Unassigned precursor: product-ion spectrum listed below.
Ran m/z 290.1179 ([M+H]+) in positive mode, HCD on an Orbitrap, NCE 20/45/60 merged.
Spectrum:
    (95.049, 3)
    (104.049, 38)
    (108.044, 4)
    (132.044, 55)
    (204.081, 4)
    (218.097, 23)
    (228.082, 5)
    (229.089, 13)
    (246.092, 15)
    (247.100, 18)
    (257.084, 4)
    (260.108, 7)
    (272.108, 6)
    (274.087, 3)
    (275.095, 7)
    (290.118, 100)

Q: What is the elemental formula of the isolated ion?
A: C19H16NO2+
Q: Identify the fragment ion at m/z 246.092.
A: C17H12NO+
Q: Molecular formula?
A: C19H15NO2
Q: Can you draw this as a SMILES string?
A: COc1ccc2cc(C(=O)C=Cc3cccnc3)ccc2c1
